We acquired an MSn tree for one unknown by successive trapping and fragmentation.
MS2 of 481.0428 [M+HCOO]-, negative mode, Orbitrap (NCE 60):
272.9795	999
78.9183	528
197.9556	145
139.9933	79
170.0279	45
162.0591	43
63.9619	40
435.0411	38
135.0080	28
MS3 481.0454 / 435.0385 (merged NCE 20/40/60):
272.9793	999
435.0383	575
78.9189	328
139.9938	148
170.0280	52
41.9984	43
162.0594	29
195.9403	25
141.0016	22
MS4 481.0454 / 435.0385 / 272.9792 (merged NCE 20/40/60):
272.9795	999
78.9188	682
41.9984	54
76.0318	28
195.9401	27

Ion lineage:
C20H22BrN2O5S-, minus CH2O2 gives C19H20BrN2O3S-, minus C6H12NO2S gives C13H8BrNO-
1. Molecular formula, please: C19H21BrN2O3S
2. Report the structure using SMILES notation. CN(C1CCCC1)S(=O)(=O)c1ccc(C(=O)Nc2cccc(Br)c2)cc1
